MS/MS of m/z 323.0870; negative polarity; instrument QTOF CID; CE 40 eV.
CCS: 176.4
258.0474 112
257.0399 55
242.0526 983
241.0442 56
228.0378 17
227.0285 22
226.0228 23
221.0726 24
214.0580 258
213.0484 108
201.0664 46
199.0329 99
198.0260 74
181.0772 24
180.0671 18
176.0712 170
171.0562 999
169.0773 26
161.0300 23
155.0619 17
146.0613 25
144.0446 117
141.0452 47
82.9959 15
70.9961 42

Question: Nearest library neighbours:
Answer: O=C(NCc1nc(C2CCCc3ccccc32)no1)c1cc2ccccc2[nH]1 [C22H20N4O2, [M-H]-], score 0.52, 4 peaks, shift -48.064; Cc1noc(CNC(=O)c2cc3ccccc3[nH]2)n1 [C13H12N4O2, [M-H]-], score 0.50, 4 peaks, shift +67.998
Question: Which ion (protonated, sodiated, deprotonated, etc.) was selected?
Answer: [M-H]-
Question: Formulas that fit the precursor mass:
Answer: C15H17FN2O3S (-0.4 ppm), C16H18FO4P (+4.9 ppm), C20H14F2O2 (-5.9 ppm); 73 CHNOPSFCl formulas within 10 ppm
Question: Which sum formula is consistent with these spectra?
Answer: C15H17FN2O3S
Question: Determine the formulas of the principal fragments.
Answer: 258.0474 C13H10N2O2S-; 241.0442 C13H9N2OS-; 213.0484 C12H9N2S-; 176.0712 C10H10NO2-; 144.0446 C9H6NO-
Question: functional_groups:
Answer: amide; alcohol; methoxy; benzene ring; thiazole; aryl fluoride
Question: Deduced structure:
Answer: COC(C)(C(=O)Nc1nc(CCO)cs1)c1ccccc1F
